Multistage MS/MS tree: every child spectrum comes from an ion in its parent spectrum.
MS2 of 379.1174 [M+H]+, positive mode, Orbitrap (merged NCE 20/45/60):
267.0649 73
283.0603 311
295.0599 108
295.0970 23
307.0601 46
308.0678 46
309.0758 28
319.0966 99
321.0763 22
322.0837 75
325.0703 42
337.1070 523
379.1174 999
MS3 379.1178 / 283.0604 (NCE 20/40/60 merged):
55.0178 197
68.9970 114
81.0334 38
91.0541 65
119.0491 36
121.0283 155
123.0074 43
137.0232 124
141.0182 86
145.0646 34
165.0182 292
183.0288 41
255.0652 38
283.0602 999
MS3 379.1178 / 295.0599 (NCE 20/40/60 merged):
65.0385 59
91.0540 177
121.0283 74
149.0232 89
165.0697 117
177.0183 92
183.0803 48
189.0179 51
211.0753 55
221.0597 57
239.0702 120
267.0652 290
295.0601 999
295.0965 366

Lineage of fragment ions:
C22H19O6+, minus C6H8O gives C16H11O5+
C22H19O6+, minus C5H8O gives C17H11O5+
{"formula": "C22H18O6", "smiles": "CC(=O)Oc1ccc(-c2coc3cc4c(c(O)c3c2=O)C=CC(C)(C)O4)cc1", "name": "Alpinumisoflavone acetate"}
